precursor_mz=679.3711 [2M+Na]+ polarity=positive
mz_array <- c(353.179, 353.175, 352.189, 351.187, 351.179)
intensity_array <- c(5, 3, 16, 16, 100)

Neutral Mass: 328.1899
Formula: C18H24N4O2
Instrument: Bruker timsTOF Pro 2
Collision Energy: 20 eV
